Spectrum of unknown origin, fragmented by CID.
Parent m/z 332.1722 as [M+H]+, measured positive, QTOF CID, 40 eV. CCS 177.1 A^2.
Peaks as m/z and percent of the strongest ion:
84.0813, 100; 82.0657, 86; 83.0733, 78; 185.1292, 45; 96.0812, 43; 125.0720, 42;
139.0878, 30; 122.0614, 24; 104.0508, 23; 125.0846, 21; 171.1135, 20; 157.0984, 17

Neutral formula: C16H21N5O3. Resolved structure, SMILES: CCOC(=O)NC1CCCN(C(=O)Cn2nnc3ccccc32)C1.
